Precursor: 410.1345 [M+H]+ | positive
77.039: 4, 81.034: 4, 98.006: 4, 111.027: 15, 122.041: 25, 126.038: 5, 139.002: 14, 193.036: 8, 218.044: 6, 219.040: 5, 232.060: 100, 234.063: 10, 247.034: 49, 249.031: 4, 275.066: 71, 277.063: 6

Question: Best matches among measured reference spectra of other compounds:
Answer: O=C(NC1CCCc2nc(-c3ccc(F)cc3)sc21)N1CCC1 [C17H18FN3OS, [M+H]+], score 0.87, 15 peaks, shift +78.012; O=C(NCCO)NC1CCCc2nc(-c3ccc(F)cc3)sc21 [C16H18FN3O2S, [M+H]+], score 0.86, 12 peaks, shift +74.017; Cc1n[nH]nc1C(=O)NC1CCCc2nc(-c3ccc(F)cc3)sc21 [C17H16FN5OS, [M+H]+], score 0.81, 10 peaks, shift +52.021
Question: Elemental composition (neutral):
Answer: C22H20FN3O2S
Question: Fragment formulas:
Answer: 275.066 C14H12FN2OS+; 247.034 C12H8FN2OS+; 232.060 C13H11FNS+; 219.040 C11H8FN2S+; 218.044 C12H9FNS+
Question: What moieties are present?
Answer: urea; benzene ring; furan; thiazole; aryl fluoride; alkyne
Question: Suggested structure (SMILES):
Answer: C#CCN(Cc1ccco1)C(=O)NC1CCCc2nc(-c3ccc(F)cc3)sc21
Question: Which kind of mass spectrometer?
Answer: Bruker timsTOF Pro 2
Question: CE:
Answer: 60 eV
Question: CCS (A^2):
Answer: 199.2
